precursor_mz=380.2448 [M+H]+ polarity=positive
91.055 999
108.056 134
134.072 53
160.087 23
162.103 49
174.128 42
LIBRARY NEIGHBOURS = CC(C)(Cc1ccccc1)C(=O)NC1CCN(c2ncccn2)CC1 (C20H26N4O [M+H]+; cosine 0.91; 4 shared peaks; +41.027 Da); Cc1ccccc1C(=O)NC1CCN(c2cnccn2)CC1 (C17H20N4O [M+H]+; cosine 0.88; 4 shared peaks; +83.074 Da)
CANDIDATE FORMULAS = C22H29N5O (+0.8 ppm), C19H38FNOS2 (-1.0 ppm), C18H35ClFN3O2 (-7.0 ppm); 24 CHNOPSFCl formulas within 10 ppm
FORMULA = C22H29N5O
PRECURSOR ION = C22H30N5O+
RDBE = 11
GROUPS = amide, tertiary amine, benzene ring, piperidine
SMILES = O=C(NC1CCCN(Cc2ccccc2)C1)C1CCN(c2cnccn2)CC1
NAME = N-(1-benzylpiperidin-3-yl)-1-(pyrazin-2-yl)piperidine-4-carboxamide
INSTRUMENT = Bruker timsTOF Pro 2
COLLISION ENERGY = 60 eV
CCS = 193.0
